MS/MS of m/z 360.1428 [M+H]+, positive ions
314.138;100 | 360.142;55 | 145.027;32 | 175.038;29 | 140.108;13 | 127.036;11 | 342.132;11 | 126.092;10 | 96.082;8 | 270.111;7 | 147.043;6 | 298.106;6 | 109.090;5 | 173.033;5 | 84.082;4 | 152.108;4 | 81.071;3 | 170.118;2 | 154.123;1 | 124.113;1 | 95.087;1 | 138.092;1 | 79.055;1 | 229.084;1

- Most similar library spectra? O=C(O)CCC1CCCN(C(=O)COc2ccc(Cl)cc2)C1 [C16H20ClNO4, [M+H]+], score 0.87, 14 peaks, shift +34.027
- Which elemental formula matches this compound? C17H20F3NO4
- PRECURSOR_FORMULA: C17H21F3NO4+
- Assigned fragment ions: 342.132 C17H19F3NO3+; 314.138 C16H19F3NO2+; 270.111 C14H15F3NO+; 175.038 C8H6F3O+; 145.027 C7H4F3+; 140.108 C8H14NO+; 126.092 C7H12NO+; 96.082 C6H10N+
- Degree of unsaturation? 7
- Connectivity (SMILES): c1c(OCC(=O)N2CCCC(CCC(=O)O)C2)cccc1C(F)(F)F
- Chemical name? 3-(1-{2-[3-(trifluoromethyl)phenoxy]acetyl}piperidin-3-yl)propanoic acid
- Instrument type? Bruker timsTOF Pro 2
- Collision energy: 20/40/60 eV combined
- Collision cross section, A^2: 177.8
